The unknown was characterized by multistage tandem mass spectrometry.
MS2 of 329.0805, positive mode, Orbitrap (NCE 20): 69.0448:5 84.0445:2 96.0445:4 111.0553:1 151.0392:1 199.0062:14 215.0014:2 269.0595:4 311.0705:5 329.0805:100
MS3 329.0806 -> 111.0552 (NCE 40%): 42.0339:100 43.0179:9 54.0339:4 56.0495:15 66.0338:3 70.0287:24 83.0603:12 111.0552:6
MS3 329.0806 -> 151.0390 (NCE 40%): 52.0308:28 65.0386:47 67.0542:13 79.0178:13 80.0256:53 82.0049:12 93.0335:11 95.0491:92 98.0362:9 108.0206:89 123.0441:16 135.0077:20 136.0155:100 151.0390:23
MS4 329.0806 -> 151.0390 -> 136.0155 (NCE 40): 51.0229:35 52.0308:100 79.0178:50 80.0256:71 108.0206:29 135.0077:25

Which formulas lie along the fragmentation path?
C13H17N2O6S+ -(C8H10O5S)-> C5H7N2O+
C13H17N2O6S+ -(C5H10N2O3S)-> C8H7O3+ -(CH3)-> C7H4O3+
Precursor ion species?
[M+H]+
Formula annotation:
C13H16N2O6S
Annotation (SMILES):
COc1ccc(S(=O)(=O)NC2CC(=O)N(C)C2)cc1C(=O)O
